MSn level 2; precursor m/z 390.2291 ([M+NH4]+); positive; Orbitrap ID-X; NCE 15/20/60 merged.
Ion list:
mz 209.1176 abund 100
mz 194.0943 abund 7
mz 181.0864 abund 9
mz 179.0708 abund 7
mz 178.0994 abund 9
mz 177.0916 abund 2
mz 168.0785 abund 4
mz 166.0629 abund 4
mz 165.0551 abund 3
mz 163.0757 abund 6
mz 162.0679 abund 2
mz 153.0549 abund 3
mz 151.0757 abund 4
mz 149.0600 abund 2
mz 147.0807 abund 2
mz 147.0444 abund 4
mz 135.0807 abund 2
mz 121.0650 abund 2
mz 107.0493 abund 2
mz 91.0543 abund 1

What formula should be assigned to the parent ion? C22H32NO5+. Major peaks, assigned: 209.1176 C12H17O3+, 194.0943 C11H14O3+, 181.0864 C10H13O3+, 179.0708 C10H11O3+, 178.0994 C11H14O2+. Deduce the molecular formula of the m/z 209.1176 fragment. C12H17O3+. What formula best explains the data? C22H28O5. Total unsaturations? 9. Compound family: Benzene and substituted derivatives / Phenylpropanes. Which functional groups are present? methoxy, benzene ring. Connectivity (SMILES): c1c(CC(C)Oc2ccc(CC=C)cc2OC)cc(OC)c(OC)c1OC.
